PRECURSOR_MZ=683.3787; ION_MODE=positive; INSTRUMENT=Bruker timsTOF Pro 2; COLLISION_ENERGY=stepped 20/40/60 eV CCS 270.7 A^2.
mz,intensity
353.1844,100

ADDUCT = [2M+Na]+
FORMULA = C19H26N2O3
PRECURSOR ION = C38H52N4NaO6+
